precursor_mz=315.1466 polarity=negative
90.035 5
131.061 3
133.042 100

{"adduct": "[M-H]-", "formula": "C16H20N4O3", "fragments": "133.042 C7H5N2O-; 131.061 C8H7N2-; 90.035 C6H4N-", "groups": "amide; urea; benzene ring", "smiles": "C(C)(CC)c1cc(C(=O)Nc2cccc(NC(=O)NC)c2)on1", "instrument": "Bruker timsTOF Pro 2", "collision_energy": "60 eV", "ccs": "185.8"}
